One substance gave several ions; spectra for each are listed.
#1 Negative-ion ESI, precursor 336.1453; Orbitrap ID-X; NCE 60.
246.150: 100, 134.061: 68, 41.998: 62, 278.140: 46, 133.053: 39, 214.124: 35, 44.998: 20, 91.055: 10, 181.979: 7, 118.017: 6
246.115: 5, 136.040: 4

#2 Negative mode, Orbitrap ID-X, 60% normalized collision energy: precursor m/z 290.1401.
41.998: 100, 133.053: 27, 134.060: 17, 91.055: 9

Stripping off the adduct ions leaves 291.1471 from 336.1453 as [M+HCOO]-, 291.1474 from 290.1401 as [M-H]-.
{"formula": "C16H21NO4", "fragments": "from the [M-H]- precursor, 134.060 C8H8NO-; 133.053 C8H7NO-; 91.055 C7H7-; 41.998 CNO-", "smiles": "COC1CCCCC1NC(=O)c1cccc(CC(=O)O)c1"}
